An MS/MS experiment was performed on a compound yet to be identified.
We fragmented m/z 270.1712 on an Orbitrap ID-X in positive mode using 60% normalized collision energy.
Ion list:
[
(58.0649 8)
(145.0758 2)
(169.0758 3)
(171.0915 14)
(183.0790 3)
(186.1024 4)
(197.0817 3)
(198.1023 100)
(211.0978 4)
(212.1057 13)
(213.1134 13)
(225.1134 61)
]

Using [M+H]+, the arithmetic 270.1712 - 1.0073 gives 269.1639 Da for M.
Candidate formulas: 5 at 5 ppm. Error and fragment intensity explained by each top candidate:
C11H24FNO5 +0.3 ppm, 44%
C15H19N5 -0.5 ppm, 100%
C7H23N7O2S +2.0 ppm, 48%
Consensus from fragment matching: C15H19N5 (-0.5 ppm error, RDBE 9).
Annotated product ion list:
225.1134 C13H13N4+, loss of C2H7N
213.1134 C12H13N4+, loss of C3H7N
212.1057 C12H12N4+, loss of C3H8N
211.0978 C12H11N4+, loss of C3H9N
198.1023 C12H12N3+, loss of C3H8N2
58.0649 C3H8N+, loss of C12H12N4
Everything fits Cc1ccc2nc(NCCCN)c3ncc(C)n3c2c1, a C15H19N5 molecule.
Some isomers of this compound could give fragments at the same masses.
